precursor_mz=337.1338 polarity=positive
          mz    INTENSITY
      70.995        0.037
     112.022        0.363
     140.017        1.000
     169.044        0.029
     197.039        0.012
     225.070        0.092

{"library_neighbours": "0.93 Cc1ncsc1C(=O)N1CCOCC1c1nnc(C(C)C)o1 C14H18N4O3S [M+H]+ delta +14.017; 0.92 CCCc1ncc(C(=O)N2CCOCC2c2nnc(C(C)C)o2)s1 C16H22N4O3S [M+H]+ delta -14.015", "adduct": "[M+H]+", "candidate_formulas": "C15H20N4O3S (+2.7 ppm), C13H22F2N4S2 (+3.4 ppm), C13H22FN2O5P (+4.4 ppm), C12H24ClF3N2OS (+4.5 ppm); 65 CHNOPSFCl formulas within 10 ppm", "formula": "C15H20N4O3S", "groups": "amide, morpholine, thiazole", "smiles": "Cc1nc(C)c(C(=O)N2CCOC(c3nnc(C(C)C)o3)C2)s1", "instrument": "Bruker timsTOF Pro 2", "collision_energy": "40 eV", "ccs": "180.0"}
